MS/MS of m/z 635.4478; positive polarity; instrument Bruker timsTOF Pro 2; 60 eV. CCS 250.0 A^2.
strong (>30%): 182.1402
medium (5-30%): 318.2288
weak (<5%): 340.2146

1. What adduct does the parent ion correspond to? [2M+H]+
2. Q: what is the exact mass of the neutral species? 317.2216
3. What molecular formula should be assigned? C17H27N5O
4. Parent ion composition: C34H55N10O2+
5. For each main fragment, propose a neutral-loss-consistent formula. 318.2288 C17H28N5O+; 182.1402 C8H16N5+
6. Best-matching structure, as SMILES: Cc1nnc(N2CCN(C(=O)CC3CC4CCC3C4)CC2)n1C
